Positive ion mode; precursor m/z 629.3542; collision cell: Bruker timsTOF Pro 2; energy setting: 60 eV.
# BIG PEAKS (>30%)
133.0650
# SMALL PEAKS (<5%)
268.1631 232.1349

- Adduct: [2M+H]+
- Proposed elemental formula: C17H22N4O2
- Assign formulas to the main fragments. 232.1349 C14H18NO2+, 133.0650 C9H9O+
- Structure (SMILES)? COC1CC(c2nncn2C)N(Cc2ccc3c(c2)CCO3)C1
